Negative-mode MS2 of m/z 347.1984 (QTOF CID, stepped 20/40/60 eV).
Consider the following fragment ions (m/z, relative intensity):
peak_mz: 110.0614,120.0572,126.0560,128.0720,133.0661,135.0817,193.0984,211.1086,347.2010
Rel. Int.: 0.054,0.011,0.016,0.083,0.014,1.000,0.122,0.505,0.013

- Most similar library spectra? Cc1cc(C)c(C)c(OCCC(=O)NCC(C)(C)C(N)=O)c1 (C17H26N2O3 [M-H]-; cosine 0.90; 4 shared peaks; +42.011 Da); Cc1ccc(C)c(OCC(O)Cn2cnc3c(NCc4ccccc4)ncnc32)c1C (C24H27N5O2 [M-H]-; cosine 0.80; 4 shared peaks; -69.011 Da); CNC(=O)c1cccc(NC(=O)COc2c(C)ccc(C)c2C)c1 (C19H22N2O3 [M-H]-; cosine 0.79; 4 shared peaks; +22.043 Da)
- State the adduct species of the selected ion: [M-H]-
- Give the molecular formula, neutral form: C19H28N2O4
- What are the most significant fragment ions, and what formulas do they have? 211.1086 C10H15N2O3-; 193.0984 C10H13N2O2-; 135.0817 C9H11O-; 128.0720 C6H10NO2-; 110.0614 C6H8NO-
- Seeing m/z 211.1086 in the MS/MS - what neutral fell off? C9H12O
- Propose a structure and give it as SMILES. Cc1cc(C)c(C)c(OCCC(=O)NCC2(C(N)=O)CCOCC2)c1
